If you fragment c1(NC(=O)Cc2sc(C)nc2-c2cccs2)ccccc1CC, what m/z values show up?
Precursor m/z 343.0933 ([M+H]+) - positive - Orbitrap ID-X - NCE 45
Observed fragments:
+ <5%: 94.0651 [C6H8N+]; 121.0108; 180.9782; 240.0850
++ 5-30%: 120.0809 [C8H10N+]; 122.0962 [C8H12N+]; 130.0651 [C9H8N+]; 154.9982; 195.0171 [C9H9NS2+]; 222.0044 [C10H8NOS2+]; 343.0928 [C18H19N2OS2+]
+++ >30%: 152.9826; 194.0092 [C9H8NS2+]
